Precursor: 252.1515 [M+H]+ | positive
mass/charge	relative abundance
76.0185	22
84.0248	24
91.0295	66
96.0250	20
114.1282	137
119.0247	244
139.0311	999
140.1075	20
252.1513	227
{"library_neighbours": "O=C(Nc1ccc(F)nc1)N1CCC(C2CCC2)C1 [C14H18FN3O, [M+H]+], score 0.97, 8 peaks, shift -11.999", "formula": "C13H18FN3O", "smiles": "CC1CCCCN(C(=O)Nc2ccc(F)nc2)C1", "instrument": "Bruker timsTOF Pro 2", "collision_energy": "20/40/60 eV combined", "ccs": "160.4"}
